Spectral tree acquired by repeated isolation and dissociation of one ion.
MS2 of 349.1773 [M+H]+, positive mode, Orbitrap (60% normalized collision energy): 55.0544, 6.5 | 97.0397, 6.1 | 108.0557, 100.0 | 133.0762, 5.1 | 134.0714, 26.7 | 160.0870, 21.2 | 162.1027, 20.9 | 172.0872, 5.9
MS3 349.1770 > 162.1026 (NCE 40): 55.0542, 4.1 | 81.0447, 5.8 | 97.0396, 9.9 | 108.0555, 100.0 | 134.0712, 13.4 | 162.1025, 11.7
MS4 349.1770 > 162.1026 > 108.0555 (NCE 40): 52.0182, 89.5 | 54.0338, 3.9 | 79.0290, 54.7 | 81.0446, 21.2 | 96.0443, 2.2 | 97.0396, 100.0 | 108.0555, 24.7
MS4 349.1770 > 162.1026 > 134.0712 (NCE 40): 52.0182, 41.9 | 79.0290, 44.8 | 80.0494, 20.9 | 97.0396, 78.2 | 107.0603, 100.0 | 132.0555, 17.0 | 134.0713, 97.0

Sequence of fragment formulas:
C19H21N6O+ -(C10H9N3O)-> C9H12N3+ -(C4H6)-> C5H6N3+
C19H21N6O+ -(C10H9N3O)-> C9H12N3+ -(C2H4)-> C7H8N3+
{"formula": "C19H20N6O", "smiles": "c1nc[nH]c1-c1ccc(NC(=O)C2CCN(c3cnccn3)CC2)cc1"}
